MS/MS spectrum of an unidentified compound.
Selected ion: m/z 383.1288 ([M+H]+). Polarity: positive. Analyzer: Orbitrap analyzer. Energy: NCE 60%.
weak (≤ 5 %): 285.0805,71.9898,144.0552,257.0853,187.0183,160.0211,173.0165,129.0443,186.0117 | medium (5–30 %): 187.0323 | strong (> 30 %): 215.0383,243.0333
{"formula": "C18H18N6O2S", "smiles": "Cc1cc(NC(=O)CSc2nnc3c4ccccc4n(C(C)C)c3n2)no1"}
